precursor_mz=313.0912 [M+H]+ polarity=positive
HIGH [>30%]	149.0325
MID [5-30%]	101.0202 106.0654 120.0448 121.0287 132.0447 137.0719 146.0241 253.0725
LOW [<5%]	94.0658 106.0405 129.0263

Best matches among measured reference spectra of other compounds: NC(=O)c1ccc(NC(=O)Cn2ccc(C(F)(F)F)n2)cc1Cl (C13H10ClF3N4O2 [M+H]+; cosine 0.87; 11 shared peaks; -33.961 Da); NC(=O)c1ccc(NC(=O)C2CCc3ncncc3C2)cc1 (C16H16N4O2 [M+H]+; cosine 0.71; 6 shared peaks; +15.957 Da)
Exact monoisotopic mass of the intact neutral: 312.0834
Candidate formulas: C14H15F2N2O2P (0.0 ppm), C13H11F3N4O2 (+1.6 ppm), C10H15ClF6N2 (+3.6 ppm); 61 CHNOPSFCl formulas within 10 ppm
Which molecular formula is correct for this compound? C13H11F3N4O2
Precursor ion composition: C13H12F3N4O2+
Notes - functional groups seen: amide; benzene ring; pyrazole; trifluoromethyl
Assigned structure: NC(=O)c1ccc(NC(=O)Cn2ccc(C(F)(F)F)n2)cc1
Which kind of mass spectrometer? Bruker timsTOF Pro 2
Collision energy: 40 eV
CCS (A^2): 174.1
